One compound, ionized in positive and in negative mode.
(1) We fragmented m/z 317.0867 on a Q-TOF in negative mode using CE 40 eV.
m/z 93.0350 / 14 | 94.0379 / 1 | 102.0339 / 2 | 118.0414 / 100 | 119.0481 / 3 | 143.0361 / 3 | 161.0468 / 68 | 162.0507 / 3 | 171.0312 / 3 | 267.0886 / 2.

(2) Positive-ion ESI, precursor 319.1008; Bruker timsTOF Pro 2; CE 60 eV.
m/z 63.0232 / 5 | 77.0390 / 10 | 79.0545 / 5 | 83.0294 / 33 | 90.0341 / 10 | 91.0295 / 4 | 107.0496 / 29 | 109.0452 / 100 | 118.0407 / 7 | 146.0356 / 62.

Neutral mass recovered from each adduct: 318.0940 from 317.0867 as [M-H]-; 318.0935 from 319.1008 as [M+H]+.
- Deduce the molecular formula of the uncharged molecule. C15H12F2N4O2
- Fragment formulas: from the [M+H]+ precursor, 109.0452 C7H6F+; 107.0496 C7H7O+; 90.0341 C6H4N+; 77.0390 C6H5+; 63.0232 C5H3+
- Output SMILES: O=C(NCc1ccccc1OC(F)F)c1cnn2ncccc12
